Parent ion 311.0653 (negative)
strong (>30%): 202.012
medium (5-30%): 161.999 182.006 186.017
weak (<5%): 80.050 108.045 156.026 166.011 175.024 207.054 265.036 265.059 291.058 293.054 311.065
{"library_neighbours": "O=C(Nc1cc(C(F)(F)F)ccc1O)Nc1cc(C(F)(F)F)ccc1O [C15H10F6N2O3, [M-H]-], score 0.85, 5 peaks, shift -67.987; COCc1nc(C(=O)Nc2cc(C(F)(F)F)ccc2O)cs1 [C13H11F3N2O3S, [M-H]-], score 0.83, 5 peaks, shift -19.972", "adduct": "[M-H]-", "neutral_mass": "312.0722", "formula": "C14H11F3N2O3", "precursor_ion": "C14H10F3N2O3-", "fragments": "291.058 C14H9F2N2O3-; 202.012 C8H3F3NO2-; 182.006 C8H2F2NO2-; 166.011 C8H2F2NO-; 161.999 C8HFNO2-", "smiles": "N(C(=O)c1ccn(C)c(=O)c1)c1cc(C(F)(F)F)ccc1O", "instrument": "Bruker timsTOF Pro 2", "collision_energy": "40 eV", "ccs": "166.0"}
